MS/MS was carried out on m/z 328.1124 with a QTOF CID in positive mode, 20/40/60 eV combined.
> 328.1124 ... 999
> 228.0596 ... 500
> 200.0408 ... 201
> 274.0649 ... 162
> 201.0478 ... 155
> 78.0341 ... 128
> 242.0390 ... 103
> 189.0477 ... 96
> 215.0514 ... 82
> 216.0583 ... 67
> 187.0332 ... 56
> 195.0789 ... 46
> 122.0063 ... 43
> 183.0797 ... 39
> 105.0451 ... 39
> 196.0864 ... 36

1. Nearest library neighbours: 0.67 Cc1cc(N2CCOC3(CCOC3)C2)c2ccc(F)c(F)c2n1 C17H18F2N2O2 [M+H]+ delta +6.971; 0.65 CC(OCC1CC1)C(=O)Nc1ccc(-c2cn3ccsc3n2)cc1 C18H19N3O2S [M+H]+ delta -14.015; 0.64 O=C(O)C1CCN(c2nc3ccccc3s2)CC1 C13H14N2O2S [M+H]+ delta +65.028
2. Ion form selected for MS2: [M+H]+
3. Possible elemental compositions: C10H17N9S2 (+0.9 ppm), C25H13N (+1.0 ppm), C17H17N3O2S (+3.0 ppm), C22H17NS (-9.3 ppm); 58 CHNOPSFCl formulas within 10 ppm
4. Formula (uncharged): C17H17N3O2S
5. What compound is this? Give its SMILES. O=C(COCC1CC1)Nc1c(-c2cccs2)nc2ccccn12
6. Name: 2-(cyclopropylmethoxy)-N-[2-(thiophen-2-yl)imidazo[1,2-a]pyridin-3-yl]acetamide
